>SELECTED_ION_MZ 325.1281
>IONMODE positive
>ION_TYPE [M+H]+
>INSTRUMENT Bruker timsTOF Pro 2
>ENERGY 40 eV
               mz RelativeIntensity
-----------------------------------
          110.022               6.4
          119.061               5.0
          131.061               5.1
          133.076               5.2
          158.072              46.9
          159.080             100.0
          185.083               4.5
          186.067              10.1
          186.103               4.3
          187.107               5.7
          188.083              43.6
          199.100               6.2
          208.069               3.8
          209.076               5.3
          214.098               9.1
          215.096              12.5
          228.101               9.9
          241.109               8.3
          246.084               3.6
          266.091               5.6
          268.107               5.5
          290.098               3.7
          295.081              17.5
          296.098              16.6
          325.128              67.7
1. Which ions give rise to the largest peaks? 295.081 C13H10F3N4O+; 188.083 C10H10N3O+; 158.072 C9H8N3+
2. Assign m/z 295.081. C13H10F3N4O+
3. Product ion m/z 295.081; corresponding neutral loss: C2H6
4. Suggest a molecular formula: C15H15F3N4O
5. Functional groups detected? amide; pyridine; pyrazole; trifluoromethyl
6. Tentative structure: CN(C(=O)c1cncc(-c2cnn(C)c2)c1)C1(C(F)(F)F)CC1
